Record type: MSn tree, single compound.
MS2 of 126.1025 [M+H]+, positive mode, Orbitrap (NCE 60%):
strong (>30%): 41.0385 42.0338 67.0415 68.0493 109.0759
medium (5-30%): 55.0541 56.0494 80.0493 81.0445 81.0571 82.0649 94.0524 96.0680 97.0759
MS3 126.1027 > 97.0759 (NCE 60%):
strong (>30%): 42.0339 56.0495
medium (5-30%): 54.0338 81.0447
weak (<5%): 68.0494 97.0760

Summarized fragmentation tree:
C6H12N3+ -(CH3N)-> C5H9N2+
FORMULA	C6H11N3
NP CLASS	Alkaloids > Histidine alkaloids > Imidazole alkaloids
SMILES	Cn1cnc(CCN)c1
NAME	1-Methylhistamine
